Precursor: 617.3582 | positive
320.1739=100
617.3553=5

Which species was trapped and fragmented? [2M+Na]+. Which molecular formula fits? C18H23N3O. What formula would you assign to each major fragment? 320.1739 C18H23N3NaO+. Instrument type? Bruker timsTOF Pro 2. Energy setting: 20/40/60 eV combined. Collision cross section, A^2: 261.0.
